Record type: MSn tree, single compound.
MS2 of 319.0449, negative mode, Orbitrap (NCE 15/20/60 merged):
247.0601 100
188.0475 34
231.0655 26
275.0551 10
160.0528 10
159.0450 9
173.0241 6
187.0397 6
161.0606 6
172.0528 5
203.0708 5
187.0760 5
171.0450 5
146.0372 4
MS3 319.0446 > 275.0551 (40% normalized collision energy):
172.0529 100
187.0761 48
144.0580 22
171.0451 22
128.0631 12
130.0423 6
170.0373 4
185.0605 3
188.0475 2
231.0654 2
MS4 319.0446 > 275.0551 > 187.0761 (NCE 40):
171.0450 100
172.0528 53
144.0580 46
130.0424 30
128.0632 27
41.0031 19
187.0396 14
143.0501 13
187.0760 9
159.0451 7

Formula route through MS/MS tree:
C15H11O8- -(CO2)-> C14H11O6- -(C2O4)-> C12H11O2-
{"adduct": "[M-H]-", "formula": "C15H12O8", "class": "Benzenoids > Benzene and substituted derivatives > Benzoic acids and derivatives", "smiles": "COc1cc(O)c(C(=O)O)c(-c2c(C)cc(C(=O)O)oc2=O)c1", "name": "alternarian acid"}
